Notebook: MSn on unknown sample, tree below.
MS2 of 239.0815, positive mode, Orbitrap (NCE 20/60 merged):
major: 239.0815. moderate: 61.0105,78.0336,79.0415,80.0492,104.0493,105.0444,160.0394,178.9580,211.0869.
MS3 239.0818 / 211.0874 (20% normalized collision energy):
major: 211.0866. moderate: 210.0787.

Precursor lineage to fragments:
C14H11N2O2+, minus CO gives C13H11N2O+
Which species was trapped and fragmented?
[M+H-H2O]+
Which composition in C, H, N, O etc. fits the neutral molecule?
C14H12N2O3
Identify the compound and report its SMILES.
c1(C)cccc(C(=O)O)c1NC(=O)c1ccncc1
Common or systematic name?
3-methyl-2-(pyridine-4-amido)benzoic acid
